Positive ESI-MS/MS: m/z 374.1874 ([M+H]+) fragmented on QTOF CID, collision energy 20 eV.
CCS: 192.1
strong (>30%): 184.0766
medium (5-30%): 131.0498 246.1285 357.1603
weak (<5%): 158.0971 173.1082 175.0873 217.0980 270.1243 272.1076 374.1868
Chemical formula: C23H23N3O2. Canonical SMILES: Cn1c(C(=O)N2CCNC(=O)CC2c2ccccc2)ccc1-c1ccccc1.
